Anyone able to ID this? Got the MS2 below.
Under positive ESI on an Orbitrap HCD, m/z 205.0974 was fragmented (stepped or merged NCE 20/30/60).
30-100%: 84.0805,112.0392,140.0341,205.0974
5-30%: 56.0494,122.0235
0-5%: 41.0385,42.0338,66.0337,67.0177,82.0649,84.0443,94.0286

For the [M+H]+ case the neutral comes to 205.0974 - 1.0073 = 204.0901 Da.
Considering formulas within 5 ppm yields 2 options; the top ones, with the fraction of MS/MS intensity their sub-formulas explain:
C11H12N2O2 +1.2 ppm, 73%
C8H13FN2O3 -4.4 ppm, 67%
Note: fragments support C11H12N2O2 best. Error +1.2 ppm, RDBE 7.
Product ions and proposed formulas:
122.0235 C6H4NO2+, loss of C5H9N
112.0392 C5H6NO2+, loss of C6H7N
84.0805 C5H10N+, loss of C6H3NO2
67.0177 C4H3O+, loss of C7H10N2O
56.0494 C3H6N+, loss of C8H7NO2
Annotated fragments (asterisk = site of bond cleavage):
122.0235 *Oc1ncccc1C(*)=O
84.0805 *CC1CCCN1*
Solution: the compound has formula C11H12N2O2 and SMILES O=C1c2cccnc2OCC2CCCN12.
